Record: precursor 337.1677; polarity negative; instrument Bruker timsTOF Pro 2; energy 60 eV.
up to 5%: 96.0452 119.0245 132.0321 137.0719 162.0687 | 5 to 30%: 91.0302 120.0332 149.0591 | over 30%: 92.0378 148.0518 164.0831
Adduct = [M-H]-
Formula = C19H22N4O2
Smiles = c1ccccc1CN1CC(Nc2ccc(C(=O)N(C)C)cn2)CC1=O
